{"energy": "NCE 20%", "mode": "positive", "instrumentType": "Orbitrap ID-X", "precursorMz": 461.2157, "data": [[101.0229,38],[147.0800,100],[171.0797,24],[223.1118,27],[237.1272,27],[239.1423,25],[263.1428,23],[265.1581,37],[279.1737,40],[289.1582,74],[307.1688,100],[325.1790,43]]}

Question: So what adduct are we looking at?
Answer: [M+H]+
Question: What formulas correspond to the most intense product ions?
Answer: 325.1790 C21H25O3+, 307.1688 C21H23O2+, 289.1582 C21H21O+, 279.1737 C20H23O+, 265.1581 C19H21O+, 223.1118 C16H15O+, 147.0800 C10H11O+, 101.0229 C4H5O3+
Question: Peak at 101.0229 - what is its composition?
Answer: C4H5O3+
Question: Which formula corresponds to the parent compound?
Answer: C25H32O8
Question: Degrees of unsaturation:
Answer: 10
Question: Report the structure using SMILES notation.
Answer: CC12C=CC(=O)C=C1CCC1C2C(O)CC2(C)C1CCC2(O)C(=O)COC(=O)CCC(=O)O
Question: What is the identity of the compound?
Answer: Prednisolone hemisuccinate
